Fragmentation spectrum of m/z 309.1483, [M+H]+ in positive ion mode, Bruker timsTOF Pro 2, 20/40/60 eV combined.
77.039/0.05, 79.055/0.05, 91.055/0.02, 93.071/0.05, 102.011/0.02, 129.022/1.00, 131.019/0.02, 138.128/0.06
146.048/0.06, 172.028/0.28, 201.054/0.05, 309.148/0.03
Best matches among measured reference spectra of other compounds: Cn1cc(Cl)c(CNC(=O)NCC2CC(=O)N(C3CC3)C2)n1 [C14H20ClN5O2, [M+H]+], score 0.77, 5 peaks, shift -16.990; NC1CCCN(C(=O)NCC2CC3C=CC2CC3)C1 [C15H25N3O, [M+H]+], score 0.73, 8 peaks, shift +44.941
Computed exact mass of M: 308.1404
Which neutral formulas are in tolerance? C8H20F4N6S (+1.3 ppm), C15H21ClN4O (+2.1 ppm), C17H21FO4 (-4.4 ppm), C10H21ClF4N4 (+6.3 ppm), C11H25N4O2PS (-8.3 ppm); 36 CHNOPSFCl formulas within 10 ppm
Which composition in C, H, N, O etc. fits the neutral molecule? C15H21ClN4O
Any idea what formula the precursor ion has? C15H22ClN4O+
Q: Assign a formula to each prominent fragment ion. 172.028 C6H7ClN3O+; 146.048 C5H9ClN3+; 138.128 C9H16N+; 129.022 C5H6ClN2+; 79.055 C6H7+
Annotated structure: Cn1cc(Cl)c(CNC(=O)N2CC(C3CC3)C2C2CC2)n1
